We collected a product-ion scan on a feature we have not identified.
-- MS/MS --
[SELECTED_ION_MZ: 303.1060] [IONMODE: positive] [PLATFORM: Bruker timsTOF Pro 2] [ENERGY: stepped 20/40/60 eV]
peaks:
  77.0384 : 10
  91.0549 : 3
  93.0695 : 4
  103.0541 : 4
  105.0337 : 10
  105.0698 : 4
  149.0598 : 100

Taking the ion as [M+H]+, the neutral mass is 303.1060 - 1.0073 = 302.0987 Da.
50 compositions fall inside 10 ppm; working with C17H18O3S (+3.5 ppm; RDBE 9).
Fragment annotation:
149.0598 C9H9O2+, loss of C8H10OS
105.0337 C7H5O+, loss of C10H14O2S
103.0541 C8H7+, loss of C9H12O3S
93.0695 C7H9+, loss of C10H10O3S
77.0384 C6H5+, loss of C11H14O3S; phenyl
Solution: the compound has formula C17H18O3S and SMILES Cc1ccccc1CS(=O)Cc1cccc2c1OCCO2.
